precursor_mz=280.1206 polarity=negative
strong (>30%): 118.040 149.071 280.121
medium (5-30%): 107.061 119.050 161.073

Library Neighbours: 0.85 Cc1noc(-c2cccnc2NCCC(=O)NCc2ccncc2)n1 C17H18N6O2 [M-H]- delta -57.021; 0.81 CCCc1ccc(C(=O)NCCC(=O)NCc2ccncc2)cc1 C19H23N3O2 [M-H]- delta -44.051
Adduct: [M-H]-
Neutral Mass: 281.1277
Formula: C15H15N5O
Smiles: n1ccccc1CNC(=O)CCNc1ncccc1C#N
Instrument: Bruker timsTOF Pro 2
Collision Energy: 20 eV
Ccs: 164.7
